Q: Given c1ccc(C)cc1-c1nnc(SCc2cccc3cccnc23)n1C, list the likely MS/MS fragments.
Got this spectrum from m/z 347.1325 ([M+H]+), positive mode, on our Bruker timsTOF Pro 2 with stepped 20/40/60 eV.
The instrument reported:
115.0549;79
116.0513;36
141.0580;78
142.0662;999
174.0382;30
347.1336;318
Ion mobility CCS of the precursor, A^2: 183.2
